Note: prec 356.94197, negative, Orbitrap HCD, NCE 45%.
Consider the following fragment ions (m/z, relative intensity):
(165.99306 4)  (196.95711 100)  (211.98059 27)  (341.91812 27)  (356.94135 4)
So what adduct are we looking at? [M-H]-
MolecularFormula: C14H9Cl3N2OS
Which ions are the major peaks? 341.91812 C13H5Cl3N2OS-; 165.99306 C7H3ClN2O-
Based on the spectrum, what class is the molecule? Organic oxygen compounds > Organooxygen compounds > Ethers
Which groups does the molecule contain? thioether, benzene ring, imidazole, aryl chloride
What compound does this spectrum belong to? Triclabendazole
Structure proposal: O(c1cc2nc(SC)[nH]c2cc1Cl)c1cccc(Cl)c1Cl
